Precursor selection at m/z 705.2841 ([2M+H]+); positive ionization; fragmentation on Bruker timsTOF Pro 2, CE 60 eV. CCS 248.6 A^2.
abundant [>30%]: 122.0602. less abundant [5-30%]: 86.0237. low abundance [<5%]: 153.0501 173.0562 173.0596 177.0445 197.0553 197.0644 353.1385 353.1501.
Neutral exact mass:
352.1399
Chemical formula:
C18H19F3N2O2
What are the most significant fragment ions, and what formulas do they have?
173.0596 C11H9O2+, 122.0602 C7H8NO+, 86.0237 C3H4NO2+
What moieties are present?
amide, alcohol, benzene ring, pyrrolidine, trifluoromethyl
Compound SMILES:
C(=O)(c1ccc(C)n1C)N1CC(O)CC1c1cccc(C(F)(F)F)c1
Proper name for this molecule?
1-(1,5-dimethyl-1H-pyrrole-2-carbonyl)-5-[3-(trifluoromethyl)phenyl]pyrrolidin-3-ol
